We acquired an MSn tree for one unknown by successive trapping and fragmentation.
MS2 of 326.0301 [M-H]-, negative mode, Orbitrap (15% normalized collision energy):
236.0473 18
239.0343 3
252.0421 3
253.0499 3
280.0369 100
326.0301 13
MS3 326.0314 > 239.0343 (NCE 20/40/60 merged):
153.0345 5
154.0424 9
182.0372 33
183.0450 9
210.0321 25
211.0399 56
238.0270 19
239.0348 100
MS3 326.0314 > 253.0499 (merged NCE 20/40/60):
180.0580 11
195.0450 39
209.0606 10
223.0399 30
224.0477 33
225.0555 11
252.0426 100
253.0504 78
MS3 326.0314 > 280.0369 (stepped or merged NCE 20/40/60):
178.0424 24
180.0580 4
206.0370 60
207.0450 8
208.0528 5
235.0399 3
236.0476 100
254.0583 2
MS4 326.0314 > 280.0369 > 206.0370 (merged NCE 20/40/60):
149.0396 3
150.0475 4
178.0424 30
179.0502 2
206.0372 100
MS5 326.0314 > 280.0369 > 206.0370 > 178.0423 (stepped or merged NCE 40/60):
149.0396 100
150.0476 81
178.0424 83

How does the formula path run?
C16H8NO7- -(C2HNO3)-> C14H7O4-
C16H8NO7- -(NO2)-> C16H8O5- -(C2H2O3)-> C14H6O2- -(CO)-> C13H6O-
Candidate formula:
C16H9NO7
What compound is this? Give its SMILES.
O=C(O)c1cc2c(c3c1c([N+](=O)[O-])cc1ccc(O)cc13)OCO2
Common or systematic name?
Aristolochic acid C
Typical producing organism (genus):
Aristolochia
